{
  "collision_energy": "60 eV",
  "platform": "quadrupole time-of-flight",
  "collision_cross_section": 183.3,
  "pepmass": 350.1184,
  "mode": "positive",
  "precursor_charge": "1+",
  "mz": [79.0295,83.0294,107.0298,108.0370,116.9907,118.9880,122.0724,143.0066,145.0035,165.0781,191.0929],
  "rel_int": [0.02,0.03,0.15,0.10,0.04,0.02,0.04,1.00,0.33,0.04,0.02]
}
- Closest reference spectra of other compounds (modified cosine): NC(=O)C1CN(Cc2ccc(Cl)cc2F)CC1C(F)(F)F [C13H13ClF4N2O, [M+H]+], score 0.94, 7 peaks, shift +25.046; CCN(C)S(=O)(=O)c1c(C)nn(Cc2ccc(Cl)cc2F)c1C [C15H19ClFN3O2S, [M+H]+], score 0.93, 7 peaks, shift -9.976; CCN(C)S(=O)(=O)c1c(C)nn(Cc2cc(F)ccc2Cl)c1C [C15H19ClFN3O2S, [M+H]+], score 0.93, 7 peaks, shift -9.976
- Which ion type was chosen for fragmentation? [M+H]+
- So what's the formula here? C16H17ClFN5O
- Annotate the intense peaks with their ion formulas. 143.0066 C7H5ClF+, 108.0370 C7H5F+, 107.0298 C7H4F+
- Assigned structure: N1(Cc2ccc(F)cc2Cl)CCN(c2ccc(C(N)=O)nn2)CC1
